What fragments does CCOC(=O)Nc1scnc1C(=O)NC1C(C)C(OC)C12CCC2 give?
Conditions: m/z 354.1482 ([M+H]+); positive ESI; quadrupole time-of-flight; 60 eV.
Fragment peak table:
strong (>30%): 77.039 [C6H5+] 79.055 [C6H7+] 91.055 [C7H7+] 152.976 [C5HN2O2S+]
medium (5-30%): 65.039 [C5H5+] 69.975 81.070 [C6H9+] 105.070 [C8H9+] 124.981 [C4HN2OS+]
weak (<5%): 67.055 [C5H7+] 81.009 96.986 [C3HN2S+] 97.065 [C6H9O+] 103.055 [C8H7+] 107.086 [C8H11+]
CCS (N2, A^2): 186.8
